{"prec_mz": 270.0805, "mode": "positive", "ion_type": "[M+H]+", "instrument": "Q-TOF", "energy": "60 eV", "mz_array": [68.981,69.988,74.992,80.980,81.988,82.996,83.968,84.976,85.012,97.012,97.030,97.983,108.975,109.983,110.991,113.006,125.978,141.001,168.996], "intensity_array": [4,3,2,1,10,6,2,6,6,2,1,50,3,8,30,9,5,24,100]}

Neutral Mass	269.0722
Precursor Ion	C12H16NO4S+
Fragments	168.996 C7H5O3S+, 141.001 C6H5O2S+, 110.991 C5H3OS+, 97.983 C4H2OS+, 81.988 C4H2S+
Formula	C12H15NO4S
Rdbe	6
Groups	ester; amide; methoxy; thiophene
Smiles	COC(=O)c1ccc(C(=O)NCC2CCCO2)s1
